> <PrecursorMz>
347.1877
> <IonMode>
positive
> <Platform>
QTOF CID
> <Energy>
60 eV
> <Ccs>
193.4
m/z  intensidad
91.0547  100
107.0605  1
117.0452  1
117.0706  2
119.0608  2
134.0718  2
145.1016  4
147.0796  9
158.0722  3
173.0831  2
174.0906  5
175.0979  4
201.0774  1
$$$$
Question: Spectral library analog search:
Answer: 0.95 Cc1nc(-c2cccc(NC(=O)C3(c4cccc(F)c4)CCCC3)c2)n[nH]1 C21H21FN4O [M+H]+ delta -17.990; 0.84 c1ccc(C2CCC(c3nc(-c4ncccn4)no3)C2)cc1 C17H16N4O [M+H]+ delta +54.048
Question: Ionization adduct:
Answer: [M+H]+
Question: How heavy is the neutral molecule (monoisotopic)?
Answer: 346.1794
Question: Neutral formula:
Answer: C21H22N4O
Question: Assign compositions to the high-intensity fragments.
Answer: 175.0979 C9H11N4+; 174.0906 C11H12NO+; 147.0796 C10H11O+; 145.1016 C11H13+; 91.0547 C7H7+
Question: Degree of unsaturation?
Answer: 13
Question: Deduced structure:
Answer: Cc1nc(-c2cccc(NC(=O)C3(c4ccccc4)CCCC3)c2)n[nH]1
